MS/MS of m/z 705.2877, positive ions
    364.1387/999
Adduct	[2M+Na]+
Formula	C17H19N5O3
Fragments	364.1387 C17H19N5NaO3+
Instrument	Bruker timsTOF Pro 2
Collision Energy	40 eV
Ccs	273.2
